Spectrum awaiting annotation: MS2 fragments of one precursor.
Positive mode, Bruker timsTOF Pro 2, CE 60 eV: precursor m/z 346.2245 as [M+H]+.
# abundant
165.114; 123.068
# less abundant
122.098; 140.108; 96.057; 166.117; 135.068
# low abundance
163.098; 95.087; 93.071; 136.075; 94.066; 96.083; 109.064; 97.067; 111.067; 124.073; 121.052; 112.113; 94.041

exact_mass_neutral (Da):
345.2165
Deduce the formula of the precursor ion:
C18H28N5O2+
Which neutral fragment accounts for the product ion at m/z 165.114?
C10H15NO2
What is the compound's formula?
C18H27N5O2
Anyone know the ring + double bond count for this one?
8
Give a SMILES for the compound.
CC(=O)N1CCC(CCC(=O)Nc2cncnc2N2CCCC2)CC1
So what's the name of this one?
3-(1-acetylpiperidin-4-yl)-N-[4-(pyrrolidin-1-yl)pyrimidin-5-yl]propanamide
